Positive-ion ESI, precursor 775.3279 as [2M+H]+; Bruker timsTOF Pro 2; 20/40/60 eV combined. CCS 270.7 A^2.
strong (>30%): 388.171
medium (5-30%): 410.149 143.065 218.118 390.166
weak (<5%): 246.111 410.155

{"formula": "C20H25N3O3S", "groups": "amide; benzene ring; piperidine; thiazole", "smiles": "CC(C)c1csc(NC(=O)C2CCN(C(=O)COc3ccccc3)CC2)n1"}
